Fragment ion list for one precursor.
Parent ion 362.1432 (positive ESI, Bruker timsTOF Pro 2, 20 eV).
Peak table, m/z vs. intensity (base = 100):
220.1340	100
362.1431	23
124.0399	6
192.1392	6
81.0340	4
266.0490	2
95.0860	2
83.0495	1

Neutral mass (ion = [M+H]+): 362.1432 - 1.0073 = 361.1359 Da.
Of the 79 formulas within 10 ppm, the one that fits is C19H23NO4S (+3.2 ppm, RDBE 9).
Major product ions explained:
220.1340 C13H18NO2+, loss of C6H6O2S
192.1392 C12H18NO+, loss of C7H6O3S
124.0399 C6H6NO2+, loss of C13H18O2S
81.0340 C5H5O+, loss of C14H19NO3S
Matched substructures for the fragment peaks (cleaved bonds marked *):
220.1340 *Cc1ccc(C(=O)NC2CCCCC2C)o1
124.0399 *Cc1ccc(C(=O)N*)o1
81.0340 *Cc1ccc(*)o1
On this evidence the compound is 5-[(benzenesulfonyl)methyl]-N-(2-methylcyclohexyl)furan-2-carboxamide (C19H23NO4S), SMILES c1cccc(S(=O)(=O)Cc2ccc(C(=O)NC3CCCCC3C)o2)c1.
